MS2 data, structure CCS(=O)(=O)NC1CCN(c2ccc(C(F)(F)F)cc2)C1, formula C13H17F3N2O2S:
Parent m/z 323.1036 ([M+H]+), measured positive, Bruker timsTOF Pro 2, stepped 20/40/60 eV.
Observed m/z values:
145.027 <0.40>
159.042 <0.41>
172.038 <0.36>
174.053 <0.16>
187.061 <0.11>
188.068 <0.10>
212.069 <0.17>
213.075 <0.12>
214.084 <0.62>
230.103 <0.14>
323.104 <1.00>
